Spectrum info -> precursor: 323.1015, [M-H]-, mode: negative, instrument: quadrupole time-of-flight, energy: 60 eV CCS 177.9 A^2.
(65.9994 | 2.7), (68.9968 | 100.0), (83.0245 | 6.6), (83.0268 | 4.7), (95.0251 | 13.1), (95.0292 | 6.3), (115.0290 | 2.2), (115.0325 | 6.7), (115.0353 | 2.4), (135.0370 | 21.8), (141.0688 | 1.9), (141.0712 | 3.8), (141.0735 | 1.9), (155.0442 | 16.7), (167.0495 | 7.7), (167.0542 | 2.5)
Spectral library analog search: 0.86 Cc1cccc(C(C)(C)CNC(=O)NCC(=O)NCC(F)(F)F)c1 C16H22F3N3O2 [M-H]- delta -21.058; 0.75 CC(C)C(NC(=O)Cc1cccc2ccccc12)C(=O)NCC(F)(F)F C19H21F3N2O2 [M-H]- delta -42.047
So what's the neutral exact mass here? 324.1086
Predicted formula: C16H15F3N2O2
Ring/double-bond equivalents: 9
Give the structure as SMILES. O=C(CNC(=O)Cc1ccc2ccccc2c1)NCC(F)(F)F
